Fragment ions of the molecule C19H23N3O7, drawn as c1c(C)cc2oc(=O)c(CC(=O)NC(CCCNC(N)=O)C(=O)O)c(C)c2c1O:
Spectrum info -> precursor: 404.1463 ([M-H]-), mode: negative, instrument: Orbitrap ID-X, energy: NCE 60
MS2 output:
# dominant [over 30%]
123.044 131.081 188.046 201.054
# intermediate [5 to 30%]
41.998 203.070 229.049
